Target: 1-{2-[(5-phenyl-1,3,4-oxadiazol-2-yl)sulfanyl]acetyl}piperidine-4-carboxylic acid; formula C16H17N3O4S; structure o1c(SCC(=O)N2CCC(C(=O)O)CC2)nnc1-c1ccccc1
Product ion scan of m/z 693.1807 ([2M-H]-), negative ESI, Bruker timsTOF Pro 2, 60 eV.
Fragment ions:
+++ (> 30 %): m/z 128.071 [C6H10NO2-]
++ (5–30 %): m/z 177.013 [C8H5N2OS-]	200.039 [C8H10NO3S-]	217.009 [C10H5N2O2S-]
+ (≤ 5 %): m/z 128.016 [C5H6NOS-]	156.048 [C7H10NOS-]	189.014 [C9H5N2OS-]
Ion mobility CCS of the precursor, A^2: 250.5
